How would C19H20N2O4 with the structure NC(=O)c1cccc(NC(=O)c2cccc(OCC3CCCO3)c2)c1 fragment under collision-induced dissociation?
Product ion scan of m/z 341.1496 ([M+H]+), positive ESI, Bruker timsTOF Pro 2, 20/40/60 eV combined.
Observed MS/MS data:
m/z=93.0341; h=24; ann=C6H5O+ | m/z=121.0293; h=60; ann=C7H5O2+ | m/z=159.0447; h=29; ann=C10H7O2+ | m/z=187.0761; h=23; ann=C12H11O2+ | m/z=205.0860; h=34; ann=C12H13O3+ | m/z=240.0658; h=32; ann=C14H10NO3+ | m/z=296.0920; h=44; ann=C17H14NO4+ | m/z=324.1231; h=100; ann=C19H18NO4+
CCS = 180.5
